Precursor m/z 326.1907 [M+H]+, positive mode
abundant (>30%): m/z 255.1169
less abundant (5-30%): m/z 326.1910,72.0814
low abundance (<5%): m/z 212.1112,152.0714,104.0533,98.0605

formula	C16H27N3O2S
groups	amide, urea, thioether, pyrrolidine
smiles	O=C(NC1CCC(C(=O)N2CCSCC2)CC1)N1CCCC1
name	N-[4-(thiomorpholine-4-carbonyl)cyclohexyl]pyrrolidine-1-carboxamide
instrument	Bruker timsTOF Pro 2
collision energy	20 eV
ccs	180.3
